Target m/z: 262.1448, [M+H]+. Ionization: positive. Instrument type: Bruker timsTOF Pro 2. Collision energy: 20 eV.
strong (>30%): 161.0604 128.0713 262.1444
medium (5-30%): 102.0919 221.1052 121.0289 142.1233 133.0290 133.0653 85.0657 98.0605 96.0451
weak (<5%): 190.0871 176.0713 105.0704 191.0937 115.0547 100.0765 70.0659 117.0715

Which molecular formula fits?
C15H19NO3
Translate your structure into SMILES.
C=CCOc1ccccc1C(=O)N1CC(COC)C1
